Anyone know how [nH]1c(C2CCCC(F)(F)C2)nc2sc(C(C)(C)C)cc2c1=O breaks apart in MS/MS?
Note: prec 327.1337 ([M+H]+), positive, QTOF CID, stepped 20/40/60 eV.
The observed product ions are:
(206.051 22), (231.059 12), (235.090 19), (259.090 19), (272.098 12), (287.122 49), (307.128 97), (327.134 100)
Collision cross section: 176.9
